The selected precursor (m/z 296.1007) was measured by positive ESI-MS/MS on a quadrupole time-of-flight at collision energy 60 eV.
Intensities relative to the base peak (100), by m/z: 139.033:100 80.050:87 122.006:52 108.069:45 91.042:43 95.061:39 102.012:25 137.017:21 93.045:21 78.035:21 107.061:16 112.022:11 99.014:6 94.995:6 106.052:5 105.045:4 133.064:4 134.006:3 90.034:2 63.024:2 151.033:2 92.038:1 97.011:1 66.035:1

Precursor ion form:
[M+H]+
Neutral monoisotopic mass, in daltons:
295.0925
Precursor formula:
C12H18N5S2+
Formula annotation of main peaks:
139.033 C6H7N2S+, 137.017 C6H5N2S+, 122.006 C6H4NS+, 108.069 C6H8N2+, 102.012 C2H4N3S+, 95.061 C5H7N2+, 91.042 C6H5N+, 80.050 C5H6N+
Calculated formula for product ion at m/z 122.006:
C6H4NS+
Anyone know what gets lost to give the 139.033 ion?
C6H11N3S
Molecular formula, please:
C12H17N5S2
Equivalents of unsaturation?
7
Please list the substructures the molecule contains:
thioether, pyridine
Putative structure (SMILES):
CC(C)CNc1nnc(SCc2cccc(N)n2)s1
